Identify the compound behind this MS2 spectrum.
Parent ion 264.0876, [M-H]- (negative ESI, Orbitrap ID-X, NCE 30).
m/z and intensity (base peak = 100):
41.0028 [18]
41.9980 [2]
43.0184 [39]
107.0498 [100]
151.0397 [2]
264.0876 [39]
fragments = 107.0498 C7H7O-, 43.0184 C2H3O-, 41.0028 C2HO-
formula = C13H15NO5
groups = carboxylic acid; carbamate; benzene ring; morpholine
smiles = O=C(O)C1CN(C(=O)OCc2ccccc2)CCO1
